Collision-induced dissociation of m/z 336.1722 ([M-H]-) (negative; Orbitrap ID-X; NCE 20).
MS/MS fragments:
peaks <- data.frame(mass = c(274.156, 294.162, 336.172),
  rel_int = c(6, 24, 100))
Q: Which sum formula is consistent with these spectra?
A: C17H24FN3O3
Q: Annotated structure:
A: C(C)C(CO)N1CCN(C(=O)c2cc(NC(C)=O)ccc2F)CC1
Q: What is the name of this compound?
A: N-{4-fluoro-3-[4-(1-hydroxybutan-2-yl)piperazine-1-carbonyl]phenyl}acetamide
